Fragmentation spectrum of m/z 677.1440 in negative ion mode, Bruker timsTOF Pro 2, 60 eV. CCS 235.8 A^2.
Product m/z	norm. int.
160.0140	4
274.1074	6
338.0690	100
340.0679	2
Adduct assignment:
[2M-H]-
Which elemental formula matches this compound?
C13H16F3NO4S
Please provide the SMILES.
O=S(=O)(NCC1CCCOC1)c1cc(O)cc(C(F)(F)F)c1
